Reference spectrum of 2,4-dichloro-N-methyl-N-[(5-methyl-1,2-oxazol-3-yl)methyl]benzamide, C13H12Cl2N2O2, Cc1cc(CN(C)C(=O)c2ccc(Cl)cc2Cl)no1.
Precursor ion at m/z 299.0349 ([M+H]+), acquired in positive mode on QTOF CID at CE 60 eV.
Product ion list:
Strong (30-100%) | 108.984 [C6H2Cl+]; 144.961 [C6H3Cl2+]
Medium (5-30%) | 74.015 [C6H2+]
CCS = 162.3
